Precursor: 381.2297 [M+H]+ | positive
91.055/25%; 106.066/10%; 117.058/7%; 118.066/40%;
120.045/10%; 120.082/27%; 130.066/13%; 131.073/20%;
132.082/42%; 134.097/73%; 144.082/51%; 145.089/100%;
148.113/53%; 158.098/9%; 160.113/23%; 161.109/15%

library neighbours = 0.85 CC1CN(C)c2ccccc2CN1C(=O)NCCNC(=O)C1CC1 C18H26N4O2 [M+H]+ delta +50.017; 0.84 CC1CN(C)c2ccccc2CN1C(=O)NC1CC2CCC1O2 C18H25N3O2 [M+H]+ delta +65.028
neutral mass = 380.2212
candidate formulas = C22H28N4O2 (+3.1 ppm), C18H33FO7 (+3.7 ppm), C14H32N6O4S (+4.9 ppm), C19H38ClO3P (-6.0 ppm); 41 CHNOPSFCl formulas within 10 ppm
formula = C22H28N4O2
diagnostic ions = 91.055 = benzyl/tropylium
smiles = CC1CN(C)c2ccccc2CN1CC(=O)Nc1cccc(C(=O)N(C)C)c1
instrument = Bruker timsTOF Pro 2
collision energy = 60 eV
ccs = 192.6
